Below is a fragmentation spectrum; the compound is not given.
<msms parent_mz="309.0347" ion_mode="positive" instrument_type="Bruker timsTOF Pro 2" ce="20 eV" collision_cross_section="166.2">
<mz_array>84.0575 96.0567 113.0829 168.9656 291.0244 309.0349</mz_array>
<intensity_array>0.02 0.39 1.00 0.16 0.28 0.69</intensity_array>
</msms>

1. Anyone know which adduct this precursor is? [M+H]+
2. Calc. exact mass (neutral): 308.0273
3. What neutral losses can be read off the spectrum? H2O (water) to 291.0244
4. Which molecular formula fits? C12H13BrN4O
5. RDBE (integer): 8
6. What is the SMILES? c1(CC(=O)NCc2n[nH]c(C)n2)cccc(Br)c1
